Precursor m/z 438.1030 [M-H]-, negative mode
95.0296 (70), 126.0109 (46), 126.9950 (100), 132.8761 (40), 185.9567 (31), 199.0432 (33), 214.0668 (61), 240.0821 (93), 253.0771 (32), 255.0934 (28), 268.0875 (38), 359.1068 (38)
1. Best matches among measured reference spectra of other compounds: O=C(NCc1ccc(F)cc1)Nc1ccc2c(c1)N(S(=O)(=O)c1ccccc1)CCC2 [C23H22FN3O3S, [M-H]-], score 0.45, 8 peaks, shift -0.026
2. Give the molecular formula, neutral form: C23H19ClFN3O3
3. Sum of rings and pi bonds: 15
4. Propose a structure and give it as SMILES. CC(=NNC(=O)COc1ccccc1Cl)c1ccc(NC(=O)c2cccc(F)c2)cc1
5. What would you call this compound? N-(4-{N-[(2-chlorophenoxy)acetyl]ethanehydrazonoyl}phenyl)-3-fluorobenzamide
6. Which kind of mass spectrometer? Orbitrap ID-X
7. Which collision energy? NCE 45
